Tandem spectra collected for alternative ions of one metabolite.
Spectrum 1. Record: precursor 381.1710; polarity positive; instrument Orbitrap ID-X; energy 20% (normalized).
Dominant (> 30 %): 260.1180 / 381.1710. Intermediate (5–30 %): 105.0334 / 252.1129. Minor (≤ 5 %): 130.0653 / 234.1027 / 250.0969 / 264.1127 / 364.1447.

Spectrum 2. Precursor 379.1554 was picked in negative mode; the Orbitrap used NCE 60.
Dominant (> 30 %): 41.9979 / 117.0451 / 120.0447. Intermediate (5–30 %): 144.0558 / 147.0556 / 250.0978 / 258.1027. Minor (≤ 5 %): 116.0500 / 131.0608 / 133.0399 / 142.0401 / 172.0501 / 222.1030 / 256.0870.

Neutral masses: 380.1637 from 381.1710 as [M+H]+, 380.1627 from 379.1554 as [M-H]-.
1. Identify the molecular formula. C24H20N4O
2. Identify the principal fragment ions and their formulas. from the [M-H]- precursor, 258.1027 C17H12N3-; 144.0558 C8H6N3-; 120.0447 C7H6NO-; 117.0451 C7H5N2-; 41.9979 CNO-
3. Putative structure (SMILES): O=C(NC(Cc1c[nH]c2ccccc12)c1nc2ccccc2[nH]1)c1ccccc1
